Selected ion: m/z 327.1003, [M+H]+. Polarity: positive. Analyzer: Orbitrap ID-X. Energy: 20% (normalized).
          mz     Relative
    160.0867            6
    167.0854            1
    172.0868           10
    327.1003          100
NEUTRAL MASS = 326.0934
FORMULA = C17H15ClN4O
SMILES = Cn1nc(-c2ccccn2)cc1CNC(=O)c1cccc(Cl)c1
